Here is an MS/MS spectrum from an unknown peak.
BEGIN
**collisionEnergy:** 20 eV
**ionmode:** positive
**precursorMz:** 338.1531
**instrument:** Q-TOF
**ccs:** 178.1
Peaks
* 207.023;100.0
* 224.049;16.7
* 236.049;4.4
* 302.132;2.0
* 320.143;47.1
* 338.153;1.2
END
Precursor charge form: [M+H]+
Neutral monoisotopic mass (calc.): 337.1460
Annotated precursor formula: C16H24N3O3S+
Which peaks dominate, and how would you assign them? 320.143 C16H22N3O2S+; 236.049 C10H10N3O2S+; 224.049 C9H10N3O2S+; 207.023 C9H7N2O2S+
What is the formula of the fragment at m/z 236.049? C10H10N3O2S+
What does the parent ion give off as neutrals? H2O (water) to 320.143
Elemental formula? C16H23N3O3S
How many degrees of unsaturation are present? 7
Q: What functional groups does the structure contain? amide, alcohol, thiazole, pyrimidine
Compound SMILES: CCC(C)C(C)(O)CNC(=O)c1cnc2sc(C)c(C)n2c1=O
